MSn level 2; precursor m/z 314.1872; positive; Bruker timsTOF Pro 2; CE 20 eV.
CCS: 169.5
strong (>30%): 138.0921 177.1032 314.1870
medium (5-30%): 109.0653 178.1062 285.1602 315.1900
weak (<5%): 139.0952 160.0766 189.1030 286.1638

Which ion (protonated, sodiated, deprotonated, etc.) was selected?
[M+H]+
Candidate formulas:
C13H26F3N3S (-0.1 ppm), C18H23N3O2 (+2.9 ppm), C10H28ClN7S (-5.2 ppm); 26 CHNOPSFCl formulas within 10 ppm
Top-ranked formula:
C18H23N3O2
Can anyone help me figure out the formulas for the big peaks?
285.1602 C17H21N2O2+, 177.1032 C10H13N2O+, 138.0921 C8H12NO+
What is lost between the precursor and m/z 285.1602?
CH3N
What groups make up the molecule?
amide; secondary amine; benzene ring; piperidine
Report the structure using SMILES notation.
NC(=O)C1Cc2ccccc2N(C(=O)C2CC23CCNCC3)C1
